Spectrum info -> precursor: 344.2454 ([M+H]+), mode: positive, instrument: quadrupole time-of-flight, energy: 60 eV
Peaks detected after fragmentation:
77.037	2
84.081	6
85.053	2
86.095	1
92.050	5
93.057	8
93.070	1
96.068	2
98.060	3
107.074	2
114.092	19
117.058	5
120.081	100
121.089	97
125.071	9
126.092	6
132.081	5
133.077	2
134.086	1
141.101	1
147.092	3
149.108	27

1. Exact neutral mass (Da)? 343.2372
2. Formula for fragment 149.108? C9H13N2+
3. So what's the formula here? C19H29N5O
4. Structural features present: secondary amine; tertiary amine; pyridine; morpholine; imidazole
5. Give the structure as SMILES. CCN1CCOC(CNC(C)c2cncc(C)c2)C1c1nccn1C
